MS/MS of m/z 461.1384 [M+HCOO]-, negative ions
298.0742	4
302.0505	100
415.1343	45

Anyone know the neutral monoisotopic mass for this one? 416.1406. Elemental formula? C21H24N2O5S. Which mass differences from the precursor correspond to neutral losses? CH2O2 (formic acid from the adduct) to 415.1343. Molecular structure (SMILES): CC(C)(C)NC(=O)COC(=O)c1cccc(S(=O)(=O)N2CCc3ccccc32)c1. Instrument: Bruker timsTOF Pro 2. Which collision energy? 20 eV. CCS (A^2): 200.7.
